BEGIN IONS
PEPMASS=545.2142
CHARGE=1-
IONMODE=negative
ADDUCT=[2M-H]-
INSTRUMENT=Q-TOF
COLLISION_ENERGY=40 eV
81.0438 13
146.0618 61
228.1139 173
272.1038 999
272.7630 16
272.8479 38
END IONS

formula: C14H15N3O3
precursor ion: C28H29N6O6-
fragments: 272.1038 C14H14N3O3-, 228.1139 C13H14N3O-, 146.0618 C9H8NO-
rdbe: 9
smiles: Cn1nccc1C(=O)NCCc1ccc(C(=O)O)cc1
